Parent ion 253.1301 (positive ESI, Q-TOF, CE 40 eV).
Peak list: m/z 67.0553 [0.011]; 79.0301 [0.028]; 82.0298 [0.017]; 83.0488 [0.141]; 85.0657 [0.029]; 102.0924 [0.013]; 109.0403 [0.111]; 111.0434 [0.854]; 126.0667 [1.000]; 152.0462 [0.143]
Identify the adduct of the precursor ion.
[M+H]+
Formula:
C11H16N4O3
Elucidated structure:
COc1cncnc1NC(=O)NCC1CCCO1
